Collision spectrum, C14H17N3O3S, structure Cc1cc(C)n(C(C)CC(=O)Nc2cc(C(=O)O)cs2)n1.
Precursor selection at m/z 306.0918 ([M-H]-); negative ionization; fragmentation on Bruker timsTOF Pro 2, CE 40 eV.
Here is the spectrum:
80.9807 ... 5.7 <C4HS-> | 95.0618 ... 100.0 <C5H7N2-> | 96.9989 ... 2.2 <C4H3NS-> | 98.0072 ... 34.7 <C4H4NS-> | 108.0456 ... 2.0 | 132.0448 ... 6.2 <C8H6NO-> | 166.0334 ... 5.0 <C8H8NOS-> | 204.1143 ... 8.6 | 228.1146 ... 15.3
Ion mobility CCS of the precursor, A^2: 177.3
